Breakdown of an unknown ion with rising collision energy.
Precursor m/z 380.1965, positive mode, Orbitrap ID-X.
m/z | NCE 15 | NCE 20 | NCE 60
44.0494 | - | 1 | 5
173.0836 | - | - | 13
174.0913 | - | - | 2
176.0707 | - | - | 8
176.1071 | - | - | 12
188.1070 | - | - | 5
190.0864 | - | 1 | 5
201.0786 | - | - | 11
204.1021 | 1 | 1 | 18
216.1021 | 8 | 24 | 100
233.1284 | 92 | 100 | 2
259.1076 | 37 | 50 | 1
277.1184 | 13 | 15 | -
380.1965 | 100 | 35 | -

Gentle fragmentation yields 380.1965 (C22H26N3O3+) as the main ion, while stronger fragmentation makes 216.1021 (C13H14NO2+) the main ion.
1. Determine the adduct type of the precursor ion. [M+H]+
2. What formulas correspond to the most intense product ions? 259.1076 C14H15N2O3+; 233.1284 C13H17N2O2+; 216.1021 C13H14NO2+; 204.1021 C12H14NO2+; 201.0786 C12H11NO2+; 176.1071 C11H14NO+; 173.0836 C11H11NO+
3. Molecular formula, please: C22H25N3O3
4. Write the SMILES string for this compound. COc1ccc2c(c1)C1(CCN(C(=O)NCCc3ccccc3)C1)C(=O)N2C
5. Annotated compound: 5-METHOXY-1-METHYL-2-OXO-N-(2-PHENYLETHYL)-1,2-DIHYDROSPIRO[INDOLE-3,3'-PYRROLIDINE]-1'-CARBOXAMIDE
